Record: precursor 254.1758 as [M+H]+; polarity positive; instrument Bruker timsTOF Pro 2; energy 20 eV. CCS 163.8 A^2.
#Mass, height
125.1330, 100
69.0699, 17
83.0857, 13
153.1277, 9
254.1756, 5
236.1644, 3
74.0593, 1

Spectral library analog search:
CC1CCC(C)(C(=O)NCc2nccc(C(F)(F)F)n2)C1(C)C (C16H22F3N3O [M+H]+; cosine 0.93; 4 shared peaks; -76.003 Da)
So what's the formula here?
C14H23NO3
Label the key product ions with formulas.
236.1644 C14H22NO2+, 153.1277 C10H17O+, 125.1330 C9H17+, 83.0857 C6H11+, 69.0699 C5H9+
Which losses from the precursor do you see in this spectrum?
H2O (water) to 236.1644
What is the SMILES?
CC1CC(C(=O)NC2CCOC2=O)CC(C)(C)C1
Which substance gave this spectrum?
3,3,5-trimethyl-N-[(3S)-2-oxooxolan-3-yl]cyclohexane-1-carboxamide
